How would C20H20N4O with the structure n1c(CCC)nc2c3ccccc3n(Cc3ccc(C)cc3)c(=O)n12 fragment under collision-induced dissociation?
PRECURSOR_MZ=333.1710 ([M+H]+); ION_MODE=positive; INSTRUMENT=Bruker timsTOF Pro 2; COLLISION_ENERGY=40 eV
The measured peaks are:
m/z	relative abundance
229.109	17
105.071	100
103.055	5
79.055	5
77.040	5
